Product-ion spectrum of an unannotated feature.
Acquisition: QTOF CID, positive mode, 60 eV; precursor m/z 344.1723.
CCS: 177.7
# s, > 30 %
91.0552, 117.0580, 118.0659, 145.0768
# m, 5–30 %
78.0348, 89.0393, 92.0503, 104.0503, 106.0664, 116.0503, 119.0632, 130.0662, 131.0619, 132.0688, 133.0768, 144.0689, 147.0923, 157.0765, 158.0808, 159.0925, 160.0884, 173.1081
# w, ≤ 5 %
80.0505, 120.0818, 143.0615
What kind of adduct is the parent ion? [M+H]+. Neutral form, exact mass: 343.1644. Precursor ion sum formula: C17H22N5O3+. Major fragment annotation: 145.0768 C9H9N2+, 144.0689 C9H8N2+, 132.0688 C8H8N2+, 131.0619 C8H7N2+, 130.0662 C9H8N+, 118.0659 C8H8N+, 117.0580 C8H7N+, 92.0503 C6H6N+. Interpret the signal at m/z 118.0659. C8H8N+. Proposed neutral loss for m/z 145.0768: C8H13N3O3. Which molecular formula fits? C17H21N5O3. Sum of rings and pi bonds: 10. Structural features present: lactam; methoxy; secondary amine; pyridine. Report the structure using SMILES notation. COCc1noc(CNC2CC(=O)N(C3CC3)C2c2cccnc2)n1.
